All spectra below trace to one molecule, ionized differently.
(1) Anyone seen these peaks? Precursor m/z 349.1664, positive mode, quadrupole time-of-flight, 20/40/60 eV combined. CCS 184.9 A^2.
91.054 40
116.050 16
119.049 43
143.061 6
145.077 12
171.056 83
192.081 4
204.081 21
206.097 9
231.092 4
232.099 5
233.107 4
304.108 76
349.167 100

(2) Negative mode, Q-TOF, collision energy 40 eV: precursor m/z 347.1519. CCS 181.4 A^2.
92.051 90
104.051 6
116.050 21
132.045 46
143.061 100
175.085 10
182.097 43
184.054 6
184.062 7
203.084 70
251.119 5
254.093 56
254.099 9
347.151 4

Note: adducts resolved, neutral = 348.1591 from 349.1664 as [M+H]+, 348.1592 from 347.1519 as [M-H]-.
- What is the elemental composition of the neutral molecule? C20H20N4O2
- Can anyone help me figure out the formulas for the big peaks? from the [M-H]- precursor, 254.093 C14H12N3O2-; 203.084 C11H11N2O2-; 143.061 C9H7N2-; 132.045 C8H6NO-; 92.051 C6H6N-
- Elucidated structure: CCNC(=O)c1cccc(CNC(=O)c2cncn2-c2ccccc2)c1
